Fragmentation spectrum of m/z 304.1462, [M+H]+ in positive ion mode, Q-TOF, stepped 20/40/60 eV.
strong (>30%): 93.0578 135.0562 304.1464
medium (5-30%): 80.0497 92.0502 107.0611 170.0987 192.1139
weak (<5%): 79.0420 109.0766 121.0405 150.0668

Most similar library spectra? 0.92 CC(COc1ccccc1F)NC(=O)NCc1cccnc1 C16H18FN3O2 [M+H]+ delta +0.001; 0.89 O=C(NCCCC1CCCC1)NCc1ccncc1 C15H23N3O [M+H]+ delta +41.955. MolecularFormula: C16H18FN3O2. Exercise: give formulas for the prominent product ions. 170.0987 C9H13FNO+, 109.0766 C6H9N2+, 93.0578 C6H7N+, 80.0497 C5H6N+. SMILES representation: CC(CNC(=O)NCc1cccnc1)Oc1cccc(F)c1.
